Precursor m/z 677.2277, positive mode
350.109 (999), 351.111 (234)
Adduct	[2M+Na]+
Neutral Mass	327.1183
Formula	C18H15F2N3O
Precursor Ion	C36H30F4N6NaO2+
Instrument	Bruker timsTOF Pro 2
Collision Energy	20 eV
Ccs	244.9
